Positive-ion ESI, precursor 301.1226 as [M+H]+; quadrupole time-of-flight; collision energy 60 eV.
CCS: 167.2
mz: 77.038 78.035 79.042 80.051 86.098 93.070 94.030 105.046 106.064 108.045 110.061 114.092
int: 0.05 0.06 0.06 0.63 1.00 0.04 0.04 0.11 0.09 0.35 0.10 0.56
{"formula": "C13H20N2O4S", "name": "3-cyclopropyl-N-ethyl-N-(1-methanesulfonylpropan-2-yl)-1,2-oxazole-5-carboxamide", "smiles": "CCN(C(=O)c1cc(C2CC2)no1)C(C)CS(C)(=O)=O"}
